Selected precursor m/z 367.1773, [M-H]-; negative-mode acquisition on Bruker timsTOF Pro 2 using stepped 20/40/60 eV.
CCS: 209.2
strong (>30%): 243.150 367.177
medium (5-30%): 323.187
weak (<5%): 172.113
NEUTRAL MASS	368.1848
FORMULA	C20H24N4O3
SMILES	O=C(O)Cn1ccc(NC(=O)C2CN(Cc3ccccc3)CC23CCC3)n1
